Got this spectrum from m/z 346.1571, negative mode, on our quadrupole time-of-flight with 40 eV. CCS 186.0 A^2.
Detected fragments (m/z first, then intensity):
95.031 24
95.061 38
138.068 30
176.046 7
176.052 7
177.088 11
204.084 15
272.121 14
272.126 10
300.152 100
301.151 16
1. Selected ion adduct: [M+HCOO]-
2. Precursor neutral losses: CH2O2 (formic acid from the adduct) to 300.152
3. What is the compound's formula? C17H20FN3O
4. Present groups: amide, benzene ring, pyrazole, aryl fluoride
5. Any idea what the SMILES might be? n1(C)ncc(C(=O)NC(c2ccc(F)cc2)C2CCC2)c1C
6. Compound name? N-[cyclobutyl(4-fluorophenyl)methyl]-1,5-dimethyl-1H-pyrazole-4-carboxamide
